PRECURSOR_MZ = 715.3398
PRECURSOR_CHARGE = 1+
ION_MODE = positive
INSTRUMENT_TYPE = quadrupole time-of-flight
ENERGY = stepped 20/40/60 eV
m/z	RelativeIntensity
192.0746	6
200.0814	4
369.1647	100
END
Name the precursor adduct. [2M+Na]+. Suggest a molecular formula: C16H22N6O3. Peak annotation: 369.1647 C16H22N6NaO3+; 200.0814 C11H10N3O+; 192.0746 C7H11N3NaO2+. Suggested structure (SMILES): Cc1noc(C2CC(O)CN2C(=O)Nc2ccc(C(C)(C)C)nn2)n1.
